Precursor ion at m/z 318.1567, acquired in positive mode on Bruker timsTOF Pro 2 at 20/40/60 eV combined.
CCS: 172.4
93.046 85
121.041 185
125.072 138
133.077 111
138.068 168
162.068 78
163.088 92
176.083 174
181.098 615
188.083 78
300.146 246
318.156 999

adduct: [M+H]+
neutral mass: 317.1488
candidate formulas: C15H19N5O3 (+2.0 ppm), C11H24FNO8 (+2.6 ppm), C13H24N3O4P (-3.2 ppm), C11H25ClFN3O4 (-7.4 ppm), C10H17F2N9O (-9.4 ppm); 31 CHNOPSFCl formulas within 10 ppm
formula: C15H19N5O3
fragments: 300.146 C15H18N5O2+, 181.098 C9H13N2O2+, 121.041 C6H5N2O+
smiles: CCn1cc(OC2COCC2NC(=O)c2ccc(C)nn2)cn1
